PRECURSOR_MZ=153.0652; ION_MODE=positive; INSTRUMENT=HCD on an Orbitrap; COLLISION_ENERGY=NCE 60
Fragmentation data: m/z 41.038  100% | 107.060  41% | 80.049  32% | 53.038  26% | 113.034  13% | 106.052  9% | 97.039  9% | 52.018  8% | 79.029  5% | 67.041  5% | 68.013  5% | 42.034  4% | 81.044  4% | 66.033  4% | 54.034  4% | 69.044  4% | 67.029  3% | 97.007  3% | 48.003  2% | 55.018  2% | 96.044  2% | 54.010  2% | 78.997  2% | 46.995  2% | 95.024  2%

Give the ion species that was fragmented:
[M+H]+
Which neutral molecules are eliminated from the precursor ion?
CH2O2 (formic acid (or H2O + CO)) to 107.060
What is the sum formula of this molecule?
C7H8N2O2
Proposed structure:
C=CCn1ccnc1C(=O)O
